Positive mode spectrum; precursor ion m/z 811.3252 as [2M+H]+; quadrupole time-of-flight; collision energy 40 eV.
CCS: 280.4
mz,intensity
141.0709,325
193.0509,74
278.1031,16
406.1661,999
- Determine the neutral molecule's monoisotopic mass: 405.1576
- So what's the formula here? C24H23NO5
- Can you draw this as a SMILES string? COc1cc(C(=O)N2CC(OCc3cccc4ccccc34)C2)cc2c1OCCO2
